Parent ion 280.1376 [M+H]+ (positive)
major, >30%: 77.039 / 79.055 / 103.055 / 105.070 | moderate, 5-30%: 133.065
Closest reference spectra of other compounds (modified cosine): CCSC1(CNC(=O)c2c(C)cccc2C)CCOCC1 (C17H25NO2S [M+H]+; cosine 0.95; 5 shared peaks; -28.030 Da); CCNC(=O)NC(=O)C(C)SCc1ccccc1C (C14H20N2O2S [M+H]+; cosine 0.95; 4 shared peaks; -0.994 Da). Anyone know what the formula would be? C15H21NO2S. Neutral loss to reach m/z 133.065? C6H13NOS. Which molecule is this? 4-(2,3-dimethylbenzoyl)-2,2-dimethyl-1lambda4-thiomorpholin-1-one. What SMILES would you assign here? Cc1cccc(C(=O)N2CCS(=O)C(C)(C)C2)c1C. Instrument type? Bruker timsTOF Pro 2. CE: 60 eV. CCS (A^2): 164.2.
